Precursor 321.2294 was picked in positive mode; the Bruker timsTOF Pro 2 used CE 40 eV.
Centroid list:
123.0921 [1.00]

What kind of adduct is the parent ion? [M+H]+. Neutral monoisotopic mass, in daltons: 320.2212. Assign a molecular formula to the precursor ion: C17H29N4O2+. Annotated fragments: 123.0921 C7H11N2+. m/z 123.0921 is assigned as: C7H11N2+. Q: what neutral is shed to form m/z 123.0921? C10H18N2O2. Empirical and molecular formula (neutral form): C17H28N4O2. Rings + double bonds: 6. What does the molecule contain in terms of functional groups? amide; tertiary amine; morpholine; pyrrolidine; pyrazole. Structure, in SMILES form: C1CN(C(=O)C2CN(Cc3c(C)nn(C)c3C)CC2C)CCO1.
